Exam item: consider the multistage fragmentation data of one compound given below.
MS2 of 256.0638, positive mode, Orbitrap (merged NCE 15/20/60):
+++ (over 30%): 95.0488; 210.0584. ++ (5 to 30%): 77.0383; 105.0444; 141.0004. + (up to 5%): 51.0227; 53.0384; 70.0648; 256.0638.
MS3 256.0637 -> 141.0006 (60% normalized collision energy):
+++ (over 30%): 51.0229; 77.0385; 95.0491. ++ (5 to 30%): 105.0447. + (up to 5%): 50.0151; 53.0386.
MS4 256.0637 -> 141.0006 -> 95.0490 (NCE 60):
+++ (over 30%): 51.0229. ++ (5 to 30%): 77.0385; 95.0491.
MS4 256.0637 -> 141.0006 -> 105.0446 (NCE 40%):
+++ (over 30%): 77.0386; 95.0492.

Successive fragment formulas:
C11H14NO4S+ -(C5H9NO2)-> C6H5O2S+
So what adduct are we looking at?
[M+H]+
Proposed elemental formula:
C11H13NO4S
Molecular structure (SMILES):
O=C(O)C1CCCN1S(=O)(=O)c1ccccc1
